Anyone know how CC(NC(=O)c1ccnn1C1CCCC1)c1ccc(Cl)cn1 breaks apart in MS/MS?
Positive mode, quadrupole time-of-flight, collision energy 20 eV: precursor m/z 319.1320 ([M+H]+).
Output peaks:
95.0246, 17 = C4H3N2O+
112.0513, 16 = C4H6N3O+
140.0268, 100 = C7H7ClN+
163.0873, 47 = C9H11N2O+
233.0597, 4 = C11H10ClN4+
234.0437, 5 = C11H9ClN3O+
251.0702, 68 = C11H12ClN4O+
319.1327, 52 = C16H20ClN4O+
